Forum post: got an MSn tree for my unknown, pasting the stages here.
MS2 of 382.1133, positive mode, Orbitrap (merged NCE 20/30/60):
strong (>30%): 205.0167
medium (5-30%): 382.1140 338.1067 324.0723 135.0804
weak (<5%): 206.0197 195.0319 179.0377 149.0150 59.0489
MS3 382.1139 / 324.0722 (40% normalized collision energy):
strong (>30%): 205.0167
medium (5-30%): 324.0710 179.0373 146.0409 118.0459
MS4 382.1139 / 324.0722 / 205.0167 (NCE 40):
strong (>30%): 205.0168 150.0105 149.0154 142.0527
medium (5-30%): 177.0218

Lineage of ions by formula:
C19H18BClN3O3+, minus C3H6O gives C16H12BClN3O2+, minus C6H6BNO gives C10H6ClN2O+
Adduct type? [M+H]+
Anyone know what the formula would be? C19H17BClN3O3
SMILES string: CC1(C)OB(O)c2cc(NC(=O)c3ccc(-n4cccn4)cc3Cl)ccc21
